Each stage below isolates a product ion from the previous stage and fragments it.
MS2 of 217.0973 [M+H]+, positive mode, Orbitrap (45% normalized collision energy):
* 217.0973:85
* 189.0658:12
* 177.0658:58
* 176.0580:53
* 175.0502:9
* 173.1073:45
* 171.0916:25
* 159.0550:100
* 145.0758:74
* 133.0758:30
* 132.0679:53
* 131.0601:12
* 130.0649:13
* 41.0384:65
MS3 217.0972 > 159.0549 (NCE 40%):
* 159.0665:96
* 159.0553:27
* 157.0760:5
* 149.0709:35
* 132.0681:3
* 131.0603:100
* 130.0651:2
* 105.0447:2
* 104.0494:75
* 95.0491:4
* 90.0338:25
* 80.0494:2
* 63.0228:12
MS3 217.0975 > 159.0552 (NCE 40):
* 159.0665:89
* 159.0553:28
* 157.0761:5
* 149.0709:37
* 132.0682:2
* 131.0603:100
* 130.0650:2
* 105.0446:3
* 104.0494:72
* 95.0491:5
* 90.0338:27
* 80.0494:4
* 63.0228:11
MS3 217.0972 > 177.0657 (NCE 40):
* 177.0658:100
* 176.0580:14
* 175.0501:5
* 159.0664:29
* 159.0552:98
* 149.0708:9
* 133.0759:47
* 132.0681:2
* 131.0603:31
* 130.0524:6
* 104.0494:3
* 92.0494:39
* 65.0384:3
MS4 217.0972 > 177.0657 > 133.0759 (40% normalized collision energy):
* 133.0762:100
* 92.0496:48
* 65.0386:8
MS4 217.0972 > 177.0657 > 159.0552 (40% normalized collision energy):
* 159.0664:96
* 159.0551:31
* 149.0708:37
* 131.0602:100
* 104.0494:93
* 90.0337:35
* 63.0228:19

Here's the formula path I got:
C12H13N2O2+ -(C3H6O)-> C9H7N2O+
C12H13N2O2+ -(C3H6O)-> C9H7N2O+
C12H13N2O2+ -(C3H4)-> C9H9N2O2+ -(CO2)-> C8H9N2+
C12H13N2O2+ -(C3H4)-> C9H9N2O2+ -(H2O)-> C9H7N2O+
Neutral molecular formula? C12H12N2O2. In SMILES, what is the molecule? C1(n2c(C)nc3cc(C(=O)O)ccc32)CC1.
